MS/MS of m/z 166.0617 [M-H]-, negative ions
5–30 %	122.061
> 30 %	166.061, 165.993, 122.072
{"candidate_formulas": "C7H9N3O2 (-3.0 ppm)", "formula": "C7H9N3O2", "fragments": "122.072 C6H8N3-", "smiles": "CN(CC(=O)O)c1cnccn1", "instrument": "Orbitrap ID-X", "collision_energy": "15% (normalized)"}
